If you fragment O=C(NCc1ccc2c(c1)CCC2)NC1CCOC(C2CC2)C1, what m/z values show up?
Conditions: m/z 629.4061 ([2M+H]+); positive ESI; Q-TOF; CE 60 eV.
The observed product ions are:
medium: 77.038 / 81.072 / 105.069 / 191.118. strong: 74.060 / 79.054 / 91.056 / 107.087 / 131.087.
